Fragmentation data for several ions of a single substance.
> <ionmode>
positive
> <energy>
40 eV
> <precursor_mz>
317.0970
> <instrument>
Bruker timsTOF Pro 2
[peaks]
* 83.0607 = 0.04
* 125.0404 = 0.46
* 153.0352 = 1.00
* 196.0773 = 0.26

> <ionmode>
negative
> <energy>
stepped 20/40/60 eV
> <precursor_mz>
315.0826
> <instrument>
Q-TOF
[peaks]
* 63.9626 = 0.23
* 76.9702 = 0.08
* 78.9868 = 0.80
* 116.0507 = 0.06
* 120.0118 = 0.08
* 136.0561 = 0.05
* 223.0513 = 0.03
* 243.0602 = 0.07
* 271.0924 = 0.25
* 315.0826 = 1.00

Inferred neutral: 316.0897 from 317.0970 as [M+H]+; 316.0899 from 315.0826 as [M-H]-
From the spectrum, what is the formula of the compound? C13H17FN2O4S. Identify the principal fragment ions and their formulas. from the [M-H]- precursor, 271.0924 C12H16FN2O2S-, 120.0118 C3H6NO2S-, 78.9868 CH3O2S-, 76.9702 CHO2S-, 63.9626 O2S-. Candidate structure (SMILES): CS(=O)(=O)N1CCN(Cc2ccc(C(=O)O)cc2F)CC1.
